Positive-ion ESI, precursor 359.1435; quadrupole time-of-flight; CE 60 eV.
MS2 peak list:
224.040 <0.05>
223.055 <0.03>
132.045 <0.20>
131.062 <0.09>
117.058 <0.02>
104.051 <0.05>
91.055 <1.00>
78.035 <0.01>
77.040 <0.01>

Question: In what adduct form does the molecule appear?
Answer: [M+H]+
Question: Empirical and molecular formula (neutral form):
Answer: C19H22N2O3S
Question: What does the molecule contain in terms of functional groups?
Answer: amide; aniline nitrogen; sulfonamide; benzene ring
Question: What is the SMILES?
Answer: c1ccccc1CN(CC)C(=O)c1ccc(N2CCCS2(=O)=O)cc1
Question: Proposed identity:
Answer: N-benzyl-4-(1,1-dioxo-1lambda6,2-thiazolidin-2-yl)-N-ethylbenzamide
